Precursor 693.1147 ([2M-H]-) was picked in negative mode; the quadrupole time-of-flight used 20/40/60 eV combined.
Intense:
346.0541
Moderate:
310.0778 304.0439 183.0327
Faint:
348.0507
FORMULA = C15H14ClN5OS
SMILES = CC(=O)Nc1ccc(Cl)c(NCc2nc(-c3cccs3)n[nH]2)c1
